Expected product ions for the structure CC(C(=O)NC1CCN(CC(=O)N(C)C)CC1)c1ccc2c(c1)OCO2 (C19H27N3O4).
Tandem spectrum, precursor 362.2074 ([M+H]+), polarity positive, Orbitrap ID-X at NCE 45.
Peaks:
44.0494 [16]
58.0650 [4]
70.0649 [100]
96.0806 [23]
113.1071 [32]
149.0596 [91]
246.1129 [21]
289.1554 [6]
